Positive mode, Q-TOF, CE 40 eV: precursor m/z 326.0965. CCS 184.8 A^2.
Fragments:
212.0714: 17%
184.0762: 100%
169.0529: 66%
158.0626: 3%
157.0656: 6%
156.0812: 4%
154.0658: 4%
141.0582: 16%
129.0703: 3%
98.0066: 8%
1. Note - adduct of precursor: [M+H]+
2. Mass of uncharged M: 325.0885
3. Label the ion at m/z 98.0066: C4H4NS+
4. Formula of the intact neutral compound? C17H15N3O2S
5. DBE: 12
6. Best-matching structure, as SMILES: COc1ccc(-c2cncc(C(=O)NCc3cscn3)c2)cc1
7. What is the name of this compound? 5-(4-methoxyphenyl)-N-[(1,3-thiazol-4-yl)methyl]pyridine-3-carboxamide
